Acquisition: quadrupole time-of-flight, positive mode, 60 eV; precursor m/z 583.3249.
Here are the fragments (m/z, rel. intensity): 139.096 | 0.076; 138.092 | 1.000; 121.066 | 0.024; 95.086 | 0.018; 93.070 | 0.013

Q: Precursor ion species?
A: [2M+H]+
Q: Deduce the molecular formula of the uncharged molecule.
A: C15H21N3O3
Q: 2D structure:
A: N1C(=O)CC2(NC(=O)c3cc(C(C)C)no3)CCCCC12
Q: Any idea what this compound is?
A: rac-N-[(3aR,7aS)-2-oxo-octahydro-1H-indol-3a-yl]-3-(propan-2-yl)-1,2-oxazole-5-carboxamide
